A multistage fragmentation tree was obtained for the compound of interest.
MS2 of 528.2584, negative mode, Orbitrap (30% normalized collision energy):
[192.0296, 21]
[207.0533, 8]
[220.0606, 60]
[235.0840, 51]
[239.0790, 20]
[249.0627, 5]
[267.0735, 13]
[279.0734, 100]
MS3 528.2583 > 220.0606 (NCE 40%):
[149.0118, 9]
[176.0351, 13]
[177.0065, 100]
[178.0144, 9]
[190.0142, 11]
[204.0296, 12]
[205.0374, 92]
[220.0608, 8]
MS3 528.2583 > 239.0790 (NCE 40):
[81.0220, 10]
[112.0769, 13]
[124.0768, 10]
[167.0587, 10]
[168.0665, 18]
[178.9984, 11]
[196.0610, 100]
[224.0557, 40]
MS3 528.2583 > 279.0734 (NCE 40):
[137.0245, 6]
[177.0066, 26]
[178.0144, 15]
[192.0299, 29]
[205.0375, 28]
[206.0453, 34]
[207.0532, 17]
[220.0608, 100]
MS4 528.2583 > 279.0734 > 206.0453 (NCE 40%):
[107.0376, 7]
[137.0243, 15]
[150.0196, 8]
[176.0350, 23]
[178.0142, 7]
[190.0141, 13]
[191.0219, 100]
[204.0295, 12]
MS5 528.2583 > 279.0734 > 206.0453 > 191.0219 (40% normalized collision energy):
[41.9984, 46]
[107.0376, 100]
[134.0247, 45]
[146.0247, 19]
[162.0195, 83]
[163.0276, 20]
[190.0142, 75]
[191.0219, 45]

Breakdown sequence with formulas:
C29H38NO8- -(C18H28O4)-> C11H10NO4-
C29H38NO8- -(C16H25O2)-> C13H13NO6- -(C3H5O2)-> C10H8NO4- -(CH3)-> C9H5NO4-
Q: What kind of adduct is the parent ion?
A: [M-H]-
Q: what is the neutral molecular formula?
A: C29H39NO8
Q: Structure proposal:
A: c12c(cc(OC)c(OCC=C(C)CCC=C(C)CCC=C(C)C)c1O)C(=O)N(C(CCC(=O)O)C(=O)O)C2
